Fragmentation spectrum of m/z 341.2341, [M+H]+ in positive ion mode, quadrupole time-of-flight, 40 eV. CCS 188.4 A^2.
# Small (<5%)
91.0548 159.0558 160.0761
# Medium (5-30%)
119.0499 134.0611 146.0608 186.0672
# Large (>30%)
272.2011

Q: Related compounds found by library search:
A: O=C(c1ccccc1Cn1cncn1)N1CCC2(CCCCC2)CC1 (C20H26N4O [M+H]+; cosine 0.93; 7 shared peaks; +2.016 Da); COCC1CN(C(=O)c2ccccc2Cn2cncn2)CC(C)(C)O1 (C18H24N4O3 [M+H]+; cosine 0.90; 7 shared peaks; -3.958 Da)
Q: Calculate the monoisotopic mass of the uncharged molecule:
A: 340.2263
Q: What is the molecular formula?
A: C20H28N4O
Q: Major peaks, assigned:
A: 272.2011 C18H26NO+, 186.0672 C10H8N3O+, 146.0608 C9H8NO+, 134.0611 C8H8NO+, 119.0499 C8H7O+
Q: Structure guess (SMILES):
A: CCC1(CC)CCCN(C(=O)c2ccccc2Cn2cncn2)CC1
Q: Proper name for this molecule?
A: 4,4-diethyl-1-{2-[(1H-1,2,4-triazol-1-yl)methyl]benzoyl}azepane
